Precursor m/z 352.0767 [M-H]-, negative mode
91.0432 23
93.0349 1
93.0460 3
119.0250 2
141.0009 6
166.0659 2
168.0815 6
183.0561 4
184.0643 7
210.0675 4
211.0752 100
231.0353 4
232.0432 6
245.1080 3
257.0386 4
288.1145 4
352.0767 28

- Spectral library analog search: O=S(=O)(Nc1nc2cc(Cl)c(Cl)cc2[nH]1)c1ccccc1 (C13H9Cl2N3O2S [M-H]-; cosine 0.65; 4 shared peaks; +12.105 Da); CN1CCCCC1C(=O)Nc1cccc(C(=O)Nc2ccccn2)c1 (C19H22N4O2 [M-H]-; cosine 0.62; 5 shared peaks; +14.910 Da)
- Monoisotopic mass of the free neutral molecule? 353.0834
- Possible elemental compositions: C18H15N3O3S (+1.6 ppm), C16H17F2N3S2 (+2.2 ppm), C11H19ClF3NO6 (-3.7 ppm), C10H11F4N7O3 (-5.6 ppm), C14H11N9OS (+9.2 ppm); 105 CHNOPSFCl formulas within 10 ppm
- Give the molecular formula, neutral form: C18H15N3O3S
- Assigned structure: O=C(Nc1ccncc1)c1cccc(NS(=O)(=O)c2ccccc2)c1
- Name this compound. 3-benzenesulfonamido-N-(pyridin-4-yl)benzamide
- Instrument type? Bruker timsTOF Pro 2
- Collision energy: 40 eV
- Collision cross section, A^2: 181.9
